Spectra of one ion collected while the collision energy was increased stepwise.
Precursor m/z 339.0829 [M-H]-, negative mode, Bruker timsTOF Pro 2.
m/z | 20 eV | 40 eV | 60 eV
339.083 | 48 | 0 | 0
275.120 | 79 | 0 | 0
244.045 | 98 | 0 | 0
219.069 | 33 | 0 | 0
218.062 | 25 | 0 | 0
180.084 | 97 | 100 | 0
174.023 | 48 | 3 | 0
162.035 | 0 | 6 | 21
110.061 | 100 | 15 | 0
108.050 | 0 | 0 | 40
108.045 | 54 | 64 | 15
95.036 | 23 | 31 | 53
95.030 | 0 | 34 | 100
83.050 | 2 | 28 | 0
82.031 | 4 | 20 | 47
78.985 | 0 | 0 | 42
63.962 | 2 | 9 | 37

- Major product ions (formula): 244.045 C10H11FNO3S-; 180.084 C10H11FNO-; 174.023 C6H8NO3S-; 108.050 C3H10NOS-; 95.030 C6H4F-; 78.985 CH3O2S-; 63.962 O2S-
- Suggest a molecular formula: C15H17FN2O4S
- Elucidated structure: Cc1cc(CS(=O)(=O)CC(=O)NC(C)c2ccc(F)cc2)no1
- Name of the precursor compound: N-[1-(4-fluorophenyl)ethyl]-2-[(5-methyl-1,2-oxazol-3-yl)methanesulfonyl]acetamide
